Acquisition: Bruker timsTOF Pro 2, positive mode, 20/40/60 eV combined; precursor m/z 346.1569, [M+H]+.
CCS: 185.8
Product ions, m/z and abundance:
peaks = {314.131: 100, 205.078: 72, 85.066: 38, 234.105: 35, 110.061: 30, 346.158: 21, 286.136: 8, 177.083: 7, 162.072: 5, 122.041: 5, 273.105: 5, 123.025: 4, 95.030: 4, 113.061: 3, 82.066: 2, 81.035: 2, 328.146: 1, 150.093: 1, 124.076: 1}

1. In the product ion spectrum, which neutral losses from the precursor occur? CH4O (methanol) to 314.131
2. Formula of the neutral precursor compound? C18H20FN3O3
3. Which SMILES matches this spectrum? COC1(C(=O)N2CC(C)(c3nnc(-c4cccc(F)c4)o3)C2)CCC1
